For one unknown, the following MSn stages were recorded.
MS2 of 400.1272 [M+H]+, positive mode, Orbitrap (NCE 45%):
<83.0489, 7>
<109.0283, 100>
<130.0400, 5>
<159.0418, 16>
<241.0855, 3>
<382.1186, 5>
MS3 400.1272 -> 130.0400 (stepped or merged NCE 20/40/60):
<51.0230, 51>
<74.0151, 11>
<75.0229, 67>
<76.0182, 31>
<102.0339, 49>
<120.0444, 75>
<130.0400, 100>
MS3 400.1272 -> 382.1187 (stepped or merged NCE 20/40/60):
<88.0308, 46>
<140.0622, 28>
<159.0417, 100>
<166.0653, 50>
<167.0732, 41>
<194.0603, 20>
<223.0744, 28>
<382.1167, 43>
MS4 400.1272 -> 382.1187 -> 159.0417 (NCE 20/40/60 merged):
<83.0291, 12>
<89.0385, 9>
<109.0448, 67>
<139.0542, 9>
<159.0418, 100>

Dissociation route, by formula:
C21H17F3N3O2+ -(C14H13F3O2)-> C7H4N3+
C21H17F3N3O2+ -(H2O)-> C21H15F3N3O+ -(C13H9N3O)-> C8H6F3+
{"formula": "C21H16F3N3O2", "name": "NP-G2-044", "smiles": "Cc1occc1C(=O)Nc1nn(Cc2ccc(C(F)(F)F)cc2)c2ccccc12"}
